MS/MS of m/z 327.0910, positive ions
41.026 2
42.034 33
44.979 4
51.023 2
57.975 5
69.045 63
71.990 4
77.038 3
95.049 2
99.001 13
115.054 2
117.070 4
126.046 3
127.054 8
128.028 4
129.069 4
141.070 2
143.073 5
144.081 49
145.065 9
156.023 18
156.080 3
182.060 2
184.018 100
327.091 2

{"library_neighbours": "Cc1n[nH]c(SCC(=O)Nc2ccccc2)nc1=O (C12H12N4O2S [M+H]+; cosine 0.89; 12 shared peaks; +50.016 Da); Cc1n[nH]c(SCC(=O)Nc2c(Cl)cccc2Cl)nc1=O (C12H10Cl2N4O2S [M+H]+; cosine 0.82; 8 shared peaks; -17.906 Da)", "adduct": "[M+H]+", "neutral_mass": "326.0837", "formula": "C16H14N4O2S", "rdbe": "12", "groups": "amide, thioether, benzene ring", "smiles": "Cc1n[nH]c(SCC(=O)Nc2ccc3ccccc3c2)nc1=O", "instrument": "Orbitrap ID-X, MSn scans merged into one pseudo-MS2", "collision_energy": "NCE 15/20/40/60 merged"}
